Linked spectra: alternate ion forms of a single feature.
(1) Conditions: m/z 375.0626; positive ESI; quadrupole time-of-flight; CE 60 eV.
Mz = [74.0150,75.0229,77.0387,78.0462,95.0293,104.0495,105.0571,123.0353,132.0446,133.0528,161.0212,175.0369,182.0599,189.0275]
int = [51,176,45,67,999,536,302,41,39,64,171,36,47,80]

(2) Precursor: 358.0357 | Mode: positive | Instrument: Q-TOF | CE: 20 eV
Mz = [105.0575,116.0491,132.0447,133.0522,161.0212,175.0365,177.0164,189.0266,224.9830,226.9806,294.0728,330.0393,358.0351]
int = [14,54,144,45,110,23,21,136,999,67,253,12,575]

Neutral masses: 374.0553 from 375.0626 as [M+H]+, 374.0550 from 358.0357 as [M+H-NH3]+.
formula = C15H13F3N2O4S
fragments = from the [M+H-NH3]+ precursor, 224.9830 C7H4F3O3S+; 161.0212 C7H4F3O+; 133.0522 C8H7NO+; 132.0447 C8H6NO+; 116.0491 C8H6N+
smiles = CN(c1ccccc1C(N)=O)S(=O)(=O)c1ccc(OC(F)(F)F)cc1
